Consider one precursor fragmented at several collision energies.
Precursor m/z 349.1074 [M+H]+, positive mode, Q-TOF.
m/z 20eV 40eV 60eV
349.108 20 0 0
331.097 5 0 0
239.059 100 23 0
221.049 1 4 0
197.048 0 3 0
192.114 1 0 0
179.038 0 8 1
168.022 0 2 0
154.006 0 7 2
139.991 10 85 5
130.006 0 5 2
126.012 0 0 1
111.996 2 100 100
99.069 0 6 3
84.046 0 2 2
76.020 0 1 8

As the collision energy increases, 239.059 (C11H12ClN2O2+) gives way to 111.996 (C5H3ClN+) as the dominant ion.
Interpreted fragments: 239.059 C11H12ClN2O2+; 139.991 C6H3ClNO+; 111.996 C5H3ClN+. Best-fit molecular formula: C16H17ClN4O3. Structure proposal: CC1OCCN(C(=O)c2ccc(Cl)cn2)C1c1nc(C2CC2)no1.
